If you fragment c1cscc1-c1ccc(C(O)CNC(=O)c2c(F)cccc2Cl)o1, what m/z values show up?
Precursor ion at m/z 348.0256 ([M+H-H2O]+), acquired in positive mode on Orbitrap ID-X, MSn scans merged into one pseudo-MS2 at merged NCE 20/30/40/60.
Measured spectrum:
strong (>30%): 156.985 108.984 156.996
medium (5-30%): 74.015 110.990 128.990 94.021
weak (<5%): 147.001 93.014 86.963 147.026 175.021
